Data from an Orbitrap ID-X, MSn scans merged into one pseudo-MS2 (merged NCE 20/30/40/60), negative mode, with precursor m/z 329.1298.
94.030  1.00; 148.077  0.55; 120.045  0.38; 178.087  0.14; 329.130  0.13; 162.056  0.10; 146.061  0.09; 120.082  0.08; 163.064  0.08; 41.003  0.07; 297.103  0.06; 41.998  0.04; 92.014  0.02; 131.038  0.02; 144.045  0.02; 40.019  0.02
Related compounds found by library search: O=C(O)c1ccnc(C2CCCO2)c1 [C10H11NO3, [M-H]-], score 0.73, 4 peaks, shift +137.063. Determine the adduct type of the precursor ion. [M-H]-. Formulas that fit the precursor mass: C14H23F4O2P (-0.3 ppm), C21H18N2O2 (+0.8 ppm), C13H19F5N2O2 (+1.2 ppm), C13H28ClO5P (+2.4 ppm), C18H19FN2O3 (-2.7 ppm); 30 CHNOPSFCl formulas within 5 ppm. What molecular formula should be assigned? C18H19FN2O3. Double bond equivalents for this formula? 10. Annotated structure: COc1cc(=O)n2c(c1C(=O)NCc1ccc(F)cc1)CCCC2.
